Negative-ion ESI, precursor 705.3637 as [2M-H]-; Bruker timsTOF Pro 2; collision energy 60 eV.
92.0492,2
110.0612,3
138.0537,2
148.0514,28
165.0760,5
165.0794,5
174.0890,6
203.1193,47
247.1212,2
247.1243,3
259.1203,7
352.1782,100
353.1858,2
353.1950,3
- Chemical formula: C19H23N5O2
- Which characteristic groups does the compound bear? amide, benzene ring, piperidine
- Give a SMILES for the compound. C1CCC(C(=O)Nc2ccccc2)CN1C(=O)C1CCc2[nH]nnc2C1
